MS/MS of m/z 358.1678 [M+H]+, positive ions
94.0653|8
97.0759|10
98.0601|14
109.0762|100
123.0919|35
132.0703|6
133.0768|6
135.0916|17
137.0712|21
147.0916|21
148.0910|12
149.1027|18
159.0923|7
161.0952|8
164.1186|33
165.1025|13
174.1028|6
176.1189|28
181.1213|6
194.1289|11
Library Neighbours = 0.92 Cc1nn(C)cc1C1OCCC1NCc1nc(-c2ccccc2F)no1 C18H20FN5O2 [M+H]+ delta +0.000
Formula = C18H20FN5O2
Precursor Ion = C18H21FN5O2+
Fragments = 164.1186 C9H14N3+; 147.0916 C9H11N2+; 137.0712 C7H9N2O+; 123.0919 C7H11N2+; 109.0762 C6H9N2+
Rdbe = 11
Groups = secondary amine; benzene ring; pyrazole; aryl fluoride
Smiles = Cc1nn(C)cc1C1OCCC1NCc1nc(-c2ccc(F)cc2)no1
Instrument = Bruker timsTOF Pro 2
Collision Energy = 40 eV
Ccs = 176.6
